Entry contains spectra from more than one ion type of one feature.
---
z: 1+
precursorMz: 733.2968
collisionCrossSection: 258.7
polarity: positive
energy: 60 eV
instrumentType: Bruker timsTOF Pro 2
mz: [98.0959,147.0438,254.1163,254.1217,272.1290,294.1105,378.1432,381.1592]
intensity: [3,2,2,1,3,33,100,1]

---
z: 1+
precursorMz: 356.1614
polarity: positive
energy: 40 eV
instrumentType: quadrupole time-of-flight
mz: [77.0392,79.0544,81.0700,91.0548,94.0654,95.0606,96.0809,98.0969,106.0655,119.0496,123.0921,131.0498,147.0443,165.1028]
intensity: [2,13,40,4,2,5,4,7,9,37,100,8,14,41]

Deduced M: 355.1538 from 733.2968 as [2M+Na]+, 355.1541 from 356.1614 as [M+H]+.
1. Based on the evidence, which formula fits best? C19H21N3O4
2. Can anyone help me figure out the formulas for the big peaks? from the [M+H]+ precursor, 165.1028 C9H13N2O+; 147.0443 C9H7O2+; 123.0921 C7H11N2+; 119.0496 C8H7O+; 81.0700 C6H9+
3. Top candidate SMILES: Cc1nc(C2(NC(=O)C3Cc4ccccc4C(=O)O3)CCCCC2)no1
